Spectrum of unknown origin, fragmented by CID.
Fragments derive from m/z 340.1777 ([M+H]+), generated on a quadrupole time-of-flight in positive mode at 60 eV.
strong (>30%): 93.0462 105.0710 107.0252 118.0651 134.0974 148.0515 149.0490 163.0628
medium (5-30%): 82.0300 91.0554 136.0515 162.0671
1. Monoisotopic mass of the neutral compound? 339.1695
2. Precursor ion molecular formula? C18H22N5O2+
3. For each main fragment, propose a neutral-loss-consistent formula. 163.0628 C7H7N4O+, 148.0515 C7H6N3O+, 134.0974 C9H12N+
4. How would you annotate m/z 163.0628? C7H7N4O+
5. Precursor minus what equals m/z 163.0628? C11H15NO
6. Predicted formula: C18H21N5O2
7. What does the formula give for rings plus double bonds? 11
8. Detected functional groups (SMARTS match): amide, benzene ring, pyrimidine
9. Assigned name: N-(2,6-dimethylphenyl)-2-[ethyl({3-methyl-[1,2]oxazolo[5,4-d]pyrimidin-4-yl})amino]acetamide
10. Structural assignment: CCN(CC(=O)Nc1c(C)cccc1C)c1ncnc2onc(C)c12
